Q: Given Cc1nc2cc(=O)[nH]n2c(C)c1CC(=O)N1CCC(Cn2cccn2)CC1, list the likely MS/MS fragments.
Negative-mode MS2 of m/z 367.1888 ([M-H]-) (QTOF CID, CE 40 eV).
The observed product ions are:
67.030, 2; 120.045, 10; 147.056, 66; 159.055, 3; 174.068, 100; 202.063, 58; 367.192, 26
Ion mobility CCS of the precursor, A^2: 183.5
